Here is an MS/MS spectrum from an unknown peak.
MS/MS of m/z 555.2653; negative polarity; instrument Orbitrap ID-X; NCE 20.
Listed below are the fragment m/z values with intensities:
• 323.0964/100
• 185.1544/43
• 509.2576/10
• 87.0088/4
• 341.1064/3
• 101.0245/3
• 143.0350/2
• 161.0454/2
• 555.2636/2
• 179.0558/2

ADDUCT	[M+HCOO]-
NEUTRAL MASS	510.2676
PRECURSOR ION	C24H43O14-
NEUTRAL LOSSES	CH2O2 (formic acid from the adduct) to 509.2576
DIAGNOSTIC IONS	185.1544 = fatty acyl carboxylate 11:0
FORMULA	C23H42O12
SMILES	CC(C)CCCCCCCC(=O)OCC1OC(OC2OC(CO)C(O)C(O)C2O)C(O)C(O)C1O
